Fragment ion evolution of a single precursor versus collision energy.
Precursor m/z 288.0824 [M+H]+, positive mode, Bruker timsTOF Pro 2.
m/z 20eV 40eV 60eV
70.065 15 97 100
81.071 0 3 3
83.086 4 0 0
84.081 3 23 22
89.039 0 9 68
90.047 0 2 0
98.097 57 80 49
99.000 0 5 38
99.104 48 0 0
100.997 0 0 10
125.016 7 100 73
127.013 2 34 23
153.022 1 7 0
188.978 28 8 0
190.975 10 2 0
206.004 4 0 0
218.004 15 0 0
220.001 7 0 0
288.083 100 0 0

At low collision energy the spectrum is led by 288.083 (C13H19ClNO2S+); at high energy, 70.065 (C4H8N+) takes over.
Q: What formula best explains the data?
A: C13H18ClNO2S
Q: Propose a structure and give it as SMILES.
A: Cc1cc(S(=O)(=O)N2CCCCCC2)ccc1Cl
